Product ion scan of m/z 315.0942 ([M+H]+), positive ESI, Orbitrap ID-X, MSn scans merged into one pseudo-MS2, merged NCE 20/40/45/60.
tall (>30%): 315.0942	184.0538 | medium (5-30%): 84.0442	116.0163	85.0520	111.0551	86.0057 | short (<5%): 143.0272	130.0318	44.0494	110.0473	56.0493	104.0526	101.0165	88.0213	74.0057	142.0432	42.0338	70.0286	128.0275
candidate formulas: C12H18N4O2S2 (-0.6 ppm), C22H15Cl (+2.2 ppm), C20H14N2S (-2.7 ppm), C14H16ClF5 (+2.7 ppm), C12H13ClF2N6 (+3.5 ppm); 34 CHNOPSFCl formulas within 5 ppm
formula: C12H18N4O2S2
groups: amide; thioether; morpholine
smiles: Cc1nsc(N2CCOC(C(=O)N3CCSCC3)C2)n1
